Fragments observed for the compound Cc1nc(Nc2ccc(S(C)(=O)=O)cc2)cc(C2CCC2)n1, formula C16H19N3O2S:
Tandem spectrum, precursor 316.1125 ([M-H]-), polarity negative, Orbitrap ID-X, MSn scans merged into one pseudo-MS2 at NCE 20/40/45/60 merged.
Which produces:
* (50.0035 3.7)
* (90.0349 26.0) C6H4N-
* (182.0724 2.6) C11H8N3-
* (184.0879 2.1) C11H10N3-
* (208.0881 11.4) C13H10N3-
* (209.0957 100.0) C13H11N3-
* (212.0828 31.4)
* (225.0908 31.5)
* (237.1268 4.4) C15H15N3-
* (288.0810 26.5) C14H14N3O2S-
* (316.1123 31.7) C16H18N3O2S-
